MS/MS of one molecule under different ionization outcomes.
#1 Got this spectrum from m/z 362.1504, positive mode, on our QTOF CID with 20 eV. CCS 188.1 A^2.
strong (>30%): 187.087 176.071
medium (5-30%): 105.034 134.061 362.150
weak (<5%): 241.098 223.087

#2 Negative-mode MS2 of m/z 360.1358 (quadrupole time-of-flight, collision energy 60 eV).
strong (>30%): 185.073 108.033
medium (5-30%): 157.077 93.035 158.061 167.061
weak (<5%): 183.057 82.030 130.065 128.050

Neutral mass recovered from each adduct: 361.1431 from 362.1504 as [M+H]+; 361.1431 from 360.1358 as [M-H]-.
formula	C21H19N3O3
fragments	from the [M+H]+ precursor, 241.098 C14H13N2O2+, 187.087 C11H11N2O+, 176.071 C10H10NO2+, 134.061 C8H8NO+, 105.034 C7H5O+
smiles	N(C(=O)CCNC(=O)c1ccccc1)c1cccnc1Oc1ccccc1
name	N-(2-phenoxypyridin-3-yl)-3-(phenylformamido)propanamide
